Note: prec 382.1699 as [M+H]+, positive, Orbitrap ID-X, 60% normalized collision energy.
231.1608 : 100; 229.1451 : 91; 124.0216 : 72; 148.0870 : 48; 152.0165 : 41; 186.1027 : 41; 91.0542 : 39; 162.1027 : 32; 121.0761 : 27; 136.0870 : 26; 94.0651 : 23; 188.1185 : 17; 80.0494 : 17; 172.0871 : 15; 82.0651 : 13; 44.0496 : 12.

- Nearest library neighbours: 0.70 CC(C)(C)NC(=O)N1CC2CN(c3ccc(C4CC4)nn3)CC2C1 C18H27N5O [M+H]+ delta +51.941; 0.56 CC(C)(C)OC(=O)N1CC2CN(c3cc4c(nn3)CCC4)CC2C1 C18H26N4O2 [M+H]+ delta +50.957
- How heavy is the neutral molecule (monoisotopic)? 381.1623
- Formulas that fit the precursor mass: C20H23N5OS (+0.8 ppm), C11H27Cl2F2N7O (+1.1 ppm), C9H23ClF3N9O2 (+2.9 ppm), C15H18F3N9 (-2.9 ppm), C14H26Cl2FN7 (+4.1 ppm); 41 CHNOPSFCl formulas within 5 ppm
- Determine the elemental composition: C20H23N5OS
- Groups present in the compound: amide, thioether, pyridine, pyrrolidine
- Report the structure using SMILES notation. O=C(CSc1ccncc1)N1CC2CN(c3ccc(C4CC4)nn3)CC2C1
